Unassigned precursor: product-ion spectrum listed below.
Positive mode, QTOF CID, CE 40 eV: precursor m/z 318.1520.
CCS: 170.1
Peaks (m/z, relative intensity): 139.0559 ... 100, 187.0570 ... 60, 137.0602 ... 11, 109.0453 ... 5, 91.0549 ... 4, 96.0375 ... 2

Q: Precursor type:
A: [M+H]+
Q: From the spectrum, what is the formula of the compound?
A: C15H21F2NO4
Q: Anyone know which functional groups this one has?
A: alcohol; methoxy; secondary amine; benzene ring
Q: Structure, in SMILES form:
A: COc1ccc(CNCC2CCC(CO)O2)c(OC(F)F)c1
